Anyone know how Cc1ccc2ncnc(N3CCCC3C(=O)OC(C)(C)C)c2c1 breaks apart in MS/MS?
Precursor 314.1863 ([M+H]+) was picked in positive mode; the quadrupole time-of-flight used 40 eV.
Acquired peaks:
+++ [> 30 %] at m/z 214.135 [C13H16N3+], 258.124 [C14H16N3O2+].
++ [5–30 %] at m/z 145.077 [C9H9N2+], 172.088 [C10H10N3+], 185.096.
+ [≤ 5 %] at m/z 160.088 [C9H10N3+], 161.072, 184.089 [C11H10N3+], 186.103 [C11H12N3+], 212.119 [C13H14N3+], 213.126, 230.129 [C13H16N3O+], 240.114 [C14H14N3O+].
CCS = 178.3
